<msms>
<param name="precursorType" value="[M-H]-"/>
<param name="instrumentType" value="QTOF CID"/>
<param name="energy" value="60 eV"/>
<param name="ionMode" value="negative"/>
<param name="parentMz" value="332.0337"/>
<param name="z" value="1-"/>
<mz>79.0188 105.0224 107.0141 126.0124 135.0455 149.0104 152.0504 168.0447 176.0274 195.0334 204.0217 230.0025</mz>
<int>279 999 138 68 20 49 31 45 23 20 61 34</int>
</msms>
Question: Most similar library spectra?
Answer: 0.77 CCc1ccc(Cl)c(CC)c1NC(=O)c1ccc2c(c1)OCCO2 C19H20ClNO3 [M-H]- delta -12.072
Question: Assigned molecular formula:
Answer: C16H12ClNO5
Question: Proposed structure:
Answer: O=C(Nc1cc(Cl)ccc1C(=O)O)c1ccc2c(c1)OCCO2
Question: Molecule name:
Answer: 4-chloro-2-(2,3-dihydro-1,4-benzodioxine-6-amido)benzoic acid
